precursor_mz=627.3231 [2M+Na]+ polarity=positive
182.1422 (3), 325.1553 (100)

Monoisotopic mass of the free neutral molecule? 302.1664. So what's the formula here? C14H26N2O3S. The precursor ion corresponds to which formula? C28H52N4NaO6S2+. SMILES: CC(C)CC1CN(C)CCN1C(=O)CC1CS(=O)(=O)C1. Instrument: Bruker timsTOF Pro 2. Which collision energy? stepped 20/40/60 eV. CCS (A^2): 258.9.
